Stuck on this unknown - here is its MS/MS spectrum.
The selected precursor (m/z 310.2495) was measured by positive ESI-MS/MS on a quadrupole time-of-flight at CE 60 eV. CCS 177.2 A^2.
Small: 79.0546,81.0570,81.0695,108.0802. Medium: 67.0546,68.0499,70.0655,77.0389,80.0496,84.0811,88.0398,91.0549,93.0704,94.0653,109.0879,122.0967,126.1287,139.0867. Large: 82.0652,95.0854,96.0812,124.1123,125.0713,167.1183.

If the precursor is [M+H]+, then M = 310.2495 - 1.0073 = 309.2422 Da.
Note: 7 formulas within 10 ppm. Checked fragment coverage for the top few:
C10H31N9S -0.3 ppm, 6%
C17H31N3O2 +1.9 ppm, 100%
C10H28FN9O +6.9 ppm, 8%
C12H29F2N7 -9.8 ppm, 8%
C15H30F3N3 +9.8 ppm, 6%
The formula C17H31N3O2 best accounts for the observed fragments, at +1.9 ppm and RDBE 4.
Here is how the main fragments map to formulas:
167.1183 C9H15N2O+, loss of C8H17NO
125.0713 C6H9N2O+, loss of C11H23NO
124.1123 C8H14N+, loss of C9H18N2O2
96.0812 C6H10N+, loss of C11H22N2O2
95.0854 C7H11+, loss of C10H21N3O2
82.0652 C5H8N+, loss of C12H24N2O2
80.0496 C5H6N+, loss of C12H26N2O2
Fragment-to-structure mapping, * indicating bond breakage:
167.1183 *C(=O)NC1CCN(CC=C)CC1
125.0713 *C(=O)NC1CCN(*)CC1
124.1123 *C1CCN(CC=C)CC1
95.0854 *CC1CCCCC1*
So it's C=CCN1CCC(NC(=O)N(C)CC2CCCCC2O)CC1, which fits C17H31N3O2.
